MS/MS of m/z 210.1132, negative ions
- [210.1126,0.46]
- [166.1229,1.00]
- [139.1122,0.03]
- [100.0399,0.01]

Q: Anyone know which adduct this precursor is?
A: [M-H]-
Q: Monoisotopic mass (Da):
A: 211.1208
Q: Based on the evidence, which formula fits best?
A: C11H17NO3
Q: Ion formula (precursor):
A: C11H16NO3-
Q: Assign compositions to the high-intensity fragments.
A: 166.1229 C10H16NO-
Q: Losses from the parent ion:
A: CO2 (carbon dioxide) to 166.1229
Q: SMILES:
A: O=C(O)C1CN(C(=O)C2CCCCC2)C1
Q: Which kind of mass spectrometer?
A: Orbitrap ID-X
Q: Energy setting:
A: NCE 20
